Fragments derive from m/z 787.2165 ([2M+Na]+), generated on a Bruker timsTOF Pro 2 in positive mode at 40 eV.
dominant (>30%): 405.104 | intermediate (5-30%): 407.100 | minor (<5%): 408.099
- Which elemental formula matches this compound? C16H22N4O3S2
- Formula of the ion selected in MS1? C32H44N8NaO6S4+
- RDBE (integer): 8
